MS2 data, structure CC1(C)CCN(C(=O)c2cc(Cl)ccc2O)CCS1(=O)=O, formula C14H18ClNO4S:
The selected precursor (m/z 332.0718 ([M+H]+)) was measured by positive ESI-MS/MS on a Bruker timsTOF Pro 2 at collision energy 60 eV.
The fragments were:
Strong (30-100%): 99.0000, 126.9947, 154.9900
Medium (5-30%): 72.9846, 104.0171, 122.0272
Weak (0-5%): 92.0174
CCS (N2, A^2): 172.2
